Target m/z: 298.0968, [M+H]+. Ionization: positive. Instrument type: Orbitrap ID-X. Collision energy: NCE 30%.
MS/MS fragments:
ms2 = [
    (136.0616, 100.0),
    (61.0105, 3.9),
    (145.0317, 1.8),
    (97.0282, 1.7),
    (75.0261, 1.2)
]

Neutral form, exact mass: 297.0896. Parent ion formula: C11H16N5O3S+. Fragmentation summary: 136.0616 C5H6N5+, 61.0105 C2H5S+. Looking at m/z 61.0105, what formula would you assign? C2H5S+. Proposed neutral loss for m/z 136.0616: C6H10O3S. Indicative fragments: 136.0616 = protonated adenine. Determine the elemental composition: C11H15N5O3S. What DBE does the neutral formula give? 7. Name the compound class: 5-deoxyribonucleosides / 5-deoxy-5-thionucleosides. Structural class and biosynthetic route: Carbohydrates; Nucleosides; Purine nucleos(t)ides. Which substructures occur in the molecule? alcohol, thioether, imidazole, pyrimidine. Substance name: 2-(6-aminopurin-9-yl)-5-(methylsulfanylmethyl)oxolane-3,4-diol. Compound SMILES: n1cnc2c(ncn2C2OC(CSC)C(O)C2O)c1N.
